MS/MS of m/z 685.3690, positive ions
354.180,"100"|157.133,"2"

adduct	[2M+Na]+
neutral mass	331.1896
formula	C18H25N3O3
smiles	CCN(CC)C(=O)CN(C)Cc1ncc(-c2ccc(OC)cc2)o1
instrument	Bruker timsTOF Pro 2
collision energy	60 eV
ccs	275.4
